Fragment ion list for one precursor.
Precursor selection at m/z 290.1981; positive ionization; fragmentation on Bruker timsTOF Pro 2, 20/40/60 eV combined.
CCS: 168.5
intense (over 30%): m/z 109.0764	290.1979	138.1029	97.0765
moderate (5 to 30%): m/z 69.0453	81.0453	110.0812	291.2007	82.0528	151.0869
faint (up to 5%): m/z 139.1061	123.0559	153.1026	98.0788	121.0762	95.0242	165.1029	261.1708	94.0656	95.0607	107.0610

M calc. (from [M+H]+): 290.1981 - 1.0073 = 289.1908 Da
Exam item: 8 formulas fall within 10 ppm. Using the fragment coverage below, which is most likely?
C15H23N5O +1.9 ppm, 90%
C12H24FN5O2 -2.0 ppm, 85%
C13H28N3O2P -3.8 ppm, 85%
C12H27N5OS -9.7 ppm, 84%
Formula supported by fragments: C15H23N5O, +1.9 ppm, RDBE 7.
Assigned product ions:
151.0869 C8H11N2O+, loss of C7H13N3
138.1029 C7H12N3+, loss of C8H12N2O
109.0764 C6H9N2+, loss of C9H15N3O
97.0765 C5H9N2+, loss of C10H15N3O
82.0528 C4H6N2+, loss of C11H18N3O
81.0453 C4H5N2+, loss of C11H19N3O
69.0453 C3H5N2+, loss of C12H19N3O
Substructure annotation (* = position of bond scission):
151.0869 *C1CCCOC1c1cn[nH]c1
138.1029 *CNCc1cncn1CC
109.0764 *Cc1cncn1CC
97.0765 *c1cncn1CC
Answer: [(1-ethyl-1H-imidazol-5-yl)methyl]({[(2R,3S)-2-(1H-pyrazol-4-yl)oxan-3-yl]methyl})amine; C15H23N5O; CCn1cncc1CNCC1CCCOC1c1cn[nH]c1
